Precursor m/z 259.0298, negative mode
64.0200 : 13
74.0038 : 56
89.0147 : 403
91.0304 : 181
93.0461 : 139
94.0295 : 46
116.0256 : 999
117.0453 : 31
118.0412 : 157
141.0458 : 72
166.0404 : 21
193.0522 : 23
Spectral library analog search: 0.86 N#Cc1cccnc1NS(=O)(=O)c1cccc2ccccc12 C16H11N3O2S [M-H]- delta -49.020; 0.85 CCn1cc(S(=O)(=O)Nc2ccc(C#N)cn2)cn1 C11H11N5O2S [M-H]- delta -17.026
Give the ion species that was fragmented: [M-H]-
Theoretical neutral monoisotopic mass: 260.0368
Formulas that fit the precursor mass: C11H8N4O2S (+1.1 ppm), C6H11F3N4S2 (-2.5 ppm), C6H8F4N4OS (+6.1 ppm), C8H14F2O3S2 (+7.1 ppm); 35 CHNOPSFCl formulas within 10 ppm
Give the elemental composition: C11H8N4O2S
Determine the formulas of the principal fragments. 116.0256 C6H2N3-; 91.0304 C5H3N2-; 89.0147 C5HN2-
Tentative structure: N#Cc1ccnc(NS(=O)(=O)c2cccnc2)c1
Which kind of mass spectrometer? Bruker timsTOF Pro 2
Which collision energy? 60 eV
CCS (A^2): 152.2
